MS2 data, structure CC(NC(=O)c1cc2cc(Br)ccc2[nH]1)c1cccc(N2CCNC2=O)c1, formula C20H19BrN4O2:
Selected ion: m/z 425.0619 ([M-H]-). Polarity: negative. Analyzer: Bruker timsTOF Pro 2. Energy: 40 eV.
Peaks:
big peaks (> 30 %): 193.9614 [C8H5BrN-] / 425.0616 [C20H18BrN4O2-]
mid-size peaks (5–30 %): 78.9191 [Br-] / 382.0556 [C19H17BrN3O-]
small peaks (≤ 5 %): 230.0934 [C12H12N3O2-]
CCS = 191.1
